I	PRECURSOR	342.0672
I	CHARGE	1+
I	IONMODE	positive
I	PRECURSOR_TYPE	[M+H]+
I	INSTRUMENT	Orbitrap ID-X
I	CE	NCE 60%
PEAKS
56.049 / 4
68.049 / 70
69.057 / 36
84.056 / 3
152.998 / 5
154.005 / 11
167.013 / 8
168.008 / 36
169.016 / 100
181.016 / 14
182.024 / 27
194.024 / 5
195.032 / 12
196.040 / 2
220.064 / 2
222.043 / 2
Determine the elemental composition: C14H16ClN3O3S. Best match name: 5-chloro-2-[4-(cyclopropanesulfonyl)piperazin-1-yl]-1,3-benzoxazole. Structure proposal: O=S(=O)(C1CC1)N1CCN(c2nc3cc(Cl)ccc3o2)CC1.
